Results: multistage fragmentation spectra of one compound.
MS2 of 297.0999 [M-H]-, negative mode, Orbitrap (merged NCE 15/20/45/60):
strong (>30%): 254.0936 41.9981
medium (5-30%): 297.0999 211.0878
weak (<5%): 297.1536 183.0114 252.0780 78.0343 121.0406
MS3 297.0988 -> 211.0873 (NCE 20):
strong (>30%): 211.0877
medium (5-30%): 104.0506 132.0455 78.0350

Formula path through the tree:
C15H13N4O3- -(C2H2N2O2)-> C13H11N2O-
1. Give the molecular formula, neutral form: C15H14N4O3
2. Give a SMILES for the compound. NC(=O)c1cccc(C(=O)NC(C(N)=O)c2ccccc2)n1
3. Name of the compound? N2-[carbamoyl(phenyl)methyl]pyridine-2,6-dicarboxamide
